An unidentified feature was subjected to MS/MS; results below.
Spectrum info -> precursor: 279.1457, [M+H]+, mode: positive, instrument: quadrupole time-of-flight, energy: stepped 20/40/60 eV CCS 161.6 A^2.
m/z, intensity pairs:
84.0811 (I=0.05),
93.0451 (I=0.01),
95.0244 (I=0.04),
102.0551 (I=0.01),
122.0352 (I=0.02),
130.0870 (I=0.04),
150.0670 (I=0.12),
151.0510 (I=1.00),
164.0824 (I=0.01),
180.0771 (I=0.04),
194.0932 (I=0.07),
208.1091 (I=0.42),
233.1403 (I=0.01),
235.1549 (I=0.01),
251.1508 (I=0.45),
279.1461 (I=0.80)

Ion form [M+H]+; neutral M computed as 279.1457 - 1.0073 = 278.1384.
10 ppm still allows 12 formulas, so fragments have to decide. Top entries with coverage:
C13H18N4O3 +1.9 ppm, 100%
C11H23N2O4P -4.0 ppm, 55%
C12H23ClN2O3 -4.7 ppm, 54%
C8H19ClN8O +5.0 ppm, 90%
Checked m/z 233.1403 again - fits C12H17N4O+ under C13H18N4O3, nothing fits under C8H19ClN8O.
best_formula=C13H18N4O3 ppm_error=+1.9 rdbe=7
Fragments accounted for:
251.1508 C12H19N4O2+, loss of carbon monoxide (CO)
208.1091 C10H14N3O2+, loss of C3H5NO
194.0932 C9H12N3O2+, loss of C4H7NO
180.0771 C8H10N3O2+, loss of C5H9NO
151.0510 C7H7N2O2+, loss of C6H12N2O
150.0670 C7H8N3O+, loss of C6H11NO2
95.0244 C4H3N2O+, loss of C9H16N2O2
84.0811 C5H10N+, loss of C8H9N3O3
Substructures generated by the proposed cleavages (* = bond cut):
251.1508 *NCCCN(C(=O)c1cc2n(n1)CCCO2)C(*)C
180.0771 *CN(*)C(=O)c1cc2n(n1)CCCO2
151.0510 *C(=O)c1cc2n(n1)CCCO2
Hence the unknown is CC1C(=O)NCCCN1C(=O)c1cc2n(n1)CCCO2, corresponding to C13H18N4O3.
